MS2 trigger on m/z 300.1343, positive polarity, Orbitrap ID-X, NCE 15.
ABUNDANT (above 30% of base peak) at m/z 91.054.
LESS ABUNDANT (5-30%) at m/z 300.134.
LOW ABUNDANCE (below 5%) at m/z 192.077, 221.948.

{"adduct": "[M+H]+", "neutral_mass": "299.1270", "candidate_formulas": "C16H17N3O3 (+0.1 ppm), C10H18N7O2P (+3.6 ppm), C13H18FN3O4 (-3.7 ppm), C11H17F4N3O2 (+4.5 ppm); 15 CHNOPSFCl formulas within 5 ppm", "formula": "C16H17N3O3", "rdbe": "10", "smiles": "Cc1cc(C(=O)N(CCC(=O)O)Cc2ccccc2)ncn1"}
